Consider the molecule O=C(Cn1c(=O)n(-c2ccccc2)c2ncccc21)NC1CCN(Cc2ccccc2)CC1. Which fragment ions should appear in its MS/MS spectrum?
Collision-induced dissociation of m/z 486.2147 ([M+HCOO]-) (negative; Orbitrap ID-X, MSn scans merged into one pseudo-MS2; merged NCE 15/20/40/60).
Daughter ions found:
44.998 = 36%, 117.046 = 5%, 118.041 = 14% = C6H4N3-, 194.072 = 100% = C12H8N3-, 196.088 = 28% = C12H10N3-, 210.067 = 43% = C12H8N3O-, 224.083 = 82% = C13H10N3O-, 440.209 = 33% = C26H26N5O2-
